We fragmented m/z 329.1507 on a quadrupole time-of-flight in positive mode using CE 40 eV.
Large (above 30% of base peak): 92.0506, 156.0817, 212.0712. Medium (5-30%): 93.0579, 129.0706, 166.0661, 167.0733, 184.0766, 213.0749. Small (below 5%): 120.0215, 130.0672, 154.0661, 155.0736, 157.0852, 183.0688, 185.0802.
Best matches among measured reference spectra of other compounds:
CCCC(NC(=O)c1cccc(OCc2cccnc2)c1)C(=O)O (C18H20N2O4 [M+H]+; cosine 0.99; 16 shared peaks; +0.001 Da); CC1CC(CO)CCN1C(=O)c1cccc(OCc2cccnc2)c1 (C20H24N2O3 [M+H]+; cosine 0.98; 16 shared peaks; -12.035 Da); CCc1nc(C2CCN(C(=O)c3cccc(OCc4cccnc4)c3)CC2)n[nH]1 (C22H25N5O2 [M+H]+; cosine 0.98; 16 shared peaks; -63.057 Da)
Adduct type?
[M+H]+
Neutral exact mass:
328.1423
Formula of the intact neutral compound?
C18H20N2O4
Which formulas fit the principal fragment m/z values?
212.0712 C13H10NO2+; 156.0817 C11H10N+; 92.0506 C6H6N+
Structure, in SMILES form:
CC(C)C(NC(=O)c1cccc(OCc2cccnc2)c1)C(=O)O
